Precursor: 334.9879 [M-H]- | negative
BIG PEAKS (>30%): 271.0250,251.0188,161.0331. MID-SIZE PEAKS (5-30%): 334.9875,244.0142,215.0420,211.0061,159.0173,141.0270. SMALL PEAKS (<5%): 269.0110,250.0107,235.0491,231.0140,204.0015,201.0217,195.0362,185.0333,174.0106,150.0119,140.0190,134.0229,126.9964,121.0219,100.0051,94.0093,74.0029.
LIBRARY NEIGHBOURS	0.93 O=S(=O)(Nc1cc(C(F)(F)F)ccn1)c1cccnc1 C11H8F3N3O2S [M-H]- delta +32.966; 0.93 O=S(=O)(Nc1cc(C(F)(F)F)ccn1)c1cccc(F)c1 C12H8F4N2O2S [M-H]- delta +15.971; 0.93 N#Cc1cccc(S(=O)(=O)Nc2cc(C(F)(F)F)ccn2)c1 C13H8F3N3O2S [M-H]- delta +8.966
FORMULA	C12H8ClF3N2O2S
SMILES	O=S(=O)(Nc1cc(C(F)(F)F)ccn1)c1ccc(Cl)cc1
NAME	4-chloro-N-[4-(trifluoromethyl)pyridin-2-yl]benzene-1-sulfonamide
INSTRUMENT	Bruker timsTOF Pro 2
COLLISION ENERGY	40 eV
CCS	164.9
